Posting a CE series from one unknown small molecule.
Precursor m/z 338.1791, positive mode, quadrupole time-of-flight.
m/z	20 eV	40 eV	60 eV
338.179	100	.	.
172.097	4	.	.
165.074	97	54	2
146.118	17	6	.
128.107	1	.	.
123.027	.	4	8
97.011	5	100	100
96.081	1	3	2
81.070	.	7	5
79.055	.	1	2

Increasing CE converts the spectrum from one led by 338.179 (C18H28NO3S+) to one led by 97.011 (C5H5S+).
{"adduct": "[M+H]+", "fragments": "165.074 C10H13S+; 146.118 C7H16NO2+; 97.011 C5H5S+", "formula": "C18H27NO3S", "smiles": "COCC1(CO)CCN(C(=O)C2(c3cccs3)CCCCC2)C1"}
